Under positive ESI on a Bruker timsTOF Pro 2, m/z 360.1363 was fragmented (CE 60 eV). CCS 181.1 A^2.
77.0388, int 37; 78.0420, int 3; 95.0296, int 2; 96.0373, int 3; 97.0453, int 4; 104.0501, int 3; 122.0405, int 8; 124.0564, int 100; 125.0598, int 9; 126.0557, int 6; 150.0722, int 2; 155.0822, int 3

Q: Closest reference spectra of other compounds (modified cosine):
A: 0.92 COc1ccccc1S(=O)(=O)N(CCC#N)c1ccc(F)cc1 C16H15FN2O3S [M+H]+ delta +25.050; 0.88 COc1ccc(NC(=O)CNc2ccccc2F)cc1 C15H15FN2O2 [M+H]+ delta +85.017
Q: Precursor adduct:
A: [M+H]+
Q: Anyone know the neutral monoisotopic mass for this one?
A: 359.1281
Q: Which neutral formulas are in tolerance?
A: C11H18FN9O2S (+0.6 ppm), C19H22NO4P (+1.1 ppm), C21H17F4N (-1.9 ppm), C18H18FN3O4 (+2.5 ppm); 81 CHNOPSFCl formulas within 10 ppm
Q: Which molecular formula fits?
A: C18H18FN3O4
Q: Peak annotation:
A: 124.0564 C7H7FN+; 122.0405 C7H5FN+; 97.0453 C6H6F+; 77.0388 C6H5+
Q: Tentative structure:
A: O=C(C1CC(=O)N(c2ccccc2F)C1)N1CC(c2cc(CO)on2)C1
